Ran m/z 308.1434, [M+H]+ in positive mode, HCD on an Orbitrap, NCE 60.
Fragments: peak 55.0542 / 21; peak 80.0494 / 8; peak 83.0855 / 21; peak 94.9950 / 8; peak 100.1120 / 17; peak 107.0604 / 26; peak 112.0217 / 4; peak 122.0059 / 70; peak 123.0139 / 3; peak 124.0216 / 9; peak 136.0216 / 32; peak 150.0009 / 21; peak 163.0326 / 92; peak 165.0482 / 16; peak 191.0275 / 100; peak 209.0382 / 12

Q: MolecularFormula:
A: C15H21N3O2S
Q: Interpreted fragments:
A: 191.0275 C9H7N2OS+, 163.0326 C8H7N2S+, 100.1120 C6H14N+, 83.0855 C6H11+, 55.0542 C4H7+
Q: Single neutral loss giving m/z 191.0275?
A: C6H15NO
Q: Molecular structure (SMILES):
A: Cc1nc(-c2c[nH]c(C(=O)NC(C)(C)C(C)(C)O)c2)cs1
